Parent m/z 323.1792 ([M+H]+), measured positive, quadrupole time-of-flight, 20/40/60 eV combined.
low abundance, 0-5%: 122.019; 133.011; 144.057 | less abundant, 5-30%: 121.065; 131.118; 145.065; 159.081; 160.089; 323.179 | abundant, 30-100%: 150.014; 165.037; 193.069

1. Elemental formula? C17H26N2O2S
2. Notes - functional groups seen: amide; methoxy; secondary amine; thioether; benzene ring
3. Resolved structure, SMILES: CC(C)(CNC1CCCSc2ccc(OC)cc21)C(=O)NC
